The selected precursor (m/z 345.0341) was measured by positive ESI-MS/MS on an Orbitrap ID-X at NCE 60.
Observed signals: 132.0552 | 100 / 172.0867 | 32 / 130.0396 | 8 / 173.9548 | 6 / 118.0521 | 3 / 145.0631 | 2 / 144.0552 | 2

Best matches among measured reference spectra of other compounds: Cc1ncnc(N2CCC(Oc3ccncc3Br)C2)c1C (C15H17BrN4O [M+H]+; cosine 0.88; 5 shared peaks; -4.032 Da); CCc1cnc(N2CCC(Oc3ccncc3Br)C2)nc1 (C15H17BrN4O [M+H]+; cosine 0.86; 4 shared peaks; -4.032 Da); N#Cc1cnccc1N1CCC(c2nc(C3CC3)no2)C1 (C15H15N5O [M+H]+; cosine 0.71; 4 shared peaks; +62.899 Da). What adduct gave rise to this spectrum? [M+H]+. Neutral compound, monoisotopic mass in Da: 344.0273. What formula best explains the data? C15H13BrN4O. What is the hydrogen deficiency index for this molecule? 11. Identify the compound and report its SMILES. N#Cc1cc(N2CCC(Oc3ccncc3Br)C2)ccn1.
